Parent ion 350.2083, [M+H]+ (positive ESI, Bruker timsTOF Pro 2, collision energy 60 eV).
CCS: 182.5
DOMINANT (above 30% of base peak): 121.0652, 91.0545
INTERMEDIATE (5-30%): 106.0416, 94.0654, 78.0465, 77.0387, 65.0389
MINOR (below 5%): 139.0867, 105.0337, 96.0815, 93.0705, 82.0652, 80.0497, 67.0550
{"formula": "C18H27N3O4", "smiles": "O=C(NC1CCN(CC(N)=O)CC1)C(C)OCc1cccc(OC)c1", "name": "N-[1-(carbamoylmethyl)piperidin-4-yl]-2-[(3-methoxyphenyl)methoxy]propanamide"}
